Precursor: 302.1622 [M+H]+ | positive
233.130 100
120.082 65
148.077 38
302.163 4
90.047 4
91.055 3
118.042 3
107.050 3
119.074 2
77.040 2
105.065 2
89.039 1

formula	C15H19N5O2
rdbe	9
groups	amide; tertiary amine; benzene ring; morpholine
name	N-methyl-4-{[3-(1H-1,2,4-triazol-3-yl)morpholin-4-yl]methyl}benzamide
smiles	c1cc(C(=O)NC)ccc1CN1CCOCC1c1nc[nH]n1
instrument	Bruker timsTOF Pro 2
collision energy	stepped 20/40/60 eV
ccs	174.6
